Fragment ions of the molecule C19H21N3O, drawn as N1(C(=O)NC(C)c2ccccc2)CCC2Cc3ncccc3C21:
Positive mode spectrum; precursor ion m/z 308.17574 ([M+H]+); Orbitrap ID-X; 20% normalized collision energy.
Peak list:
MZ,I,Ion
308.17566,100,C19H22N3O+
161.10727,3,C10H13N2+
144.08077,17,C10H10N+
